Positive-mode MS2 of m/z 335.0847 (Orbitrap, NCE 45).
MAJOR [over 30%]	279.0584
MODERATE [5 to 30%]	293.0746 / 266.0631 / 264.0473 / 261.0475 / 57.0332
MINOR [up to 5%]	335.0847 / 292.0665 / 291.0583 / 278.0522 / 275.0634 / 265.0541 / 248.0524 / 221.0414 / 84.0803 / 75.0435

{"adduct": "[M+H]+", "fragments": "293.0746 C17H13N2OS+, 292.0665 C17H12N2OS+, 279.0584 C16H11N2OS+, 266.0631 C16H12NOS+, 264.0473 C16H10NOS+, 261.0475 C16H9N2S+, 248.0524 C16H10NS+, 57.0332 C3H5O+", "neutral_losses": "C3H6O2 (C3H6O2 (methyl acetate or propionic acid)) to 261.0475", "formula": "C19H14N2O2S", "rdbe": "14", "groups": "ketone, nitrile, benzene ring, pyridine, thiophene", "smiles": "CC(=O)COc1nc(-c2ccccc2)cc(-c2cccs2)c1C#N", "name": "2-(2-oxopropoxy)-6-phenyl-4-(2-thienyl)nicotinonitrile"}
